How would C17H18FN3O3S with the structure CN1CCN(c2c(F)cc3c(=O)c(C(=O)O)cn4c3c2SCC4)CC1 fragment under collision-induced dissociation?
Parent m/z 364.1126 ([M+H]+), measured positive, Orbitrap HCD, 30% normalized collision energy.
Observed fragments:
strong (>30%): 263.064 [C13H12FN2OS+] 320.123 [C16H19FN3OS+]
medium (5-30%): 58.065 [C3H8N+] 364.112 [C17H19FN3O3S+]
weak (<5%): 249.049 [C12H10FN2OS+] 318.107 [C16H17FN3OS+]
